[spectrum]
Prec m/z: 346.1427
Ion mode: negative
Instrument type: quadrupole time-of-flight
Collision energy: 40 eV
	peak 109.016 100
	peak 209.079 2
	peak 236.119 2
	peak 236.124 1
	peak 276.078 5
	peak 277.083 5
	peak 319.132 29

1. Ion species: [M-H]-
2. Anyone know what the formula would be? C18H17N7O
3. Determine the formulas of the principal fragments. 109.016 C3HN4O-
4. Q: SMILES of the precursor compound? CC(C)n1ncc2c(C(=O)Nc3nnc[nH]3)cc(-c3ccccc3)nc21
